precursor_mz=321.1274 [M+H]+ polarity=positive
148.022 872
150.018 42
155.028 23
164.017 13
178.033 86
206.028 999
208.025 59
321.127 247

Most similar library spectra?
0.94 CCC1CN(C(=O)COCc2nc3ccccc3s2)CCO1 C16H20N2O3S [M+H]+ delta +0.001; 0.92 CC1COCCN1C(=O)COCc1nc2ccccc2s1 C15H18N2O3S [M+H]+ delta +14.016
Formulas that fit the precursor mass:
C16H20N2O3S (+2.1 ppm), C14H22FO5P (+3.9 ppm), C9H21FN2O9 (-9.3 ppm); 55 CHNOPSFCl formulas within 10 ppm
Formula:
C16H20N2O3S
Groups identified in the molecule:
amide; benzene ring; morpholine; thiazole
Name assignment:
2-[(1,3-benzothiazol-2-yl)methoxy]-1-(2,6-dimethylmorpholin-4-yl)ethan-1-one
Which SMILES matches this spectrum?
CC1CN(C(=O)COCc2nc3ccccc3s2)CC(C)O1
MS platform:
Bruker timsTOF Pro 2
CE:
20 eV
CCS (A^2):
175.8
